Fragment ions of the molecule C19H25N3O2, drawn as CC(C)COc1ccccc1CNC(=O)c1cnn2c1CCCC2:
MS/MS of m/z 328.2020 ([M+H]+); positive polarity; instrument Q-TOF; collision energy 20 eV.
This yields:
107.0496:0.098 "C7H7O+"; 109.0653:0.021 "C7H9O+"; 121.0654:0.087 "C8H9O+"; 149.0713:0.413 "C8H9N2O+"; 163.1120:1.000 "C11H15O+"; 328.2030:0.138 "C19H26N3O2+"
CCS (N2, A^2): 182.6
